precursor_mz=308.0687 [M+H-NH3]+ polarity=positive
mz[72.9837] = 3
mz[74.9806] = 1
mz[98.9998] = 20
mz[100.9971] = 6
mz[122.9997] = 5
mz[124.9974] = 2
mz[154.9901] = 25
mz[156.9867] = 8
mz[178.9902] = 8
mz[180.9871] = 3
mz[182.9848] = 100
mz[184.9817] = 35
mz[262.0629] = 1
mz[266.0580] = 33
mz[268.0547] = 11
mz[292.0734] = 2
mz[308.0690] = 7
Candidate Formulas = C15H17ClN2O4 (+0.9 ppm), C9H19ClF2N2O6 (-6.2 ppm), C15H18Cl2N4 (-8.9 ppm); 73 CHNOPSFCl formulas within 10 ppm
Formula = C15H17ClN2O4
Precursor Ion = C15H15ClNO4+
Rdbe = 8
Groups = amide; benzene ring; piperidine; aryl chloride
Smiles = NC(=O)CC1CCCCN1C(=O)c1cc(Cl)c2c(c1)OCO2
Name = 2-[1-(7-chloro-1,3-dioxaindane-5-carbonyl)piperidin-2-yl]acetamide
Instrument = Bruker timsTOF Pro 2
Collision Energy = 20/40/60 eV combined
Ccs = 166.8
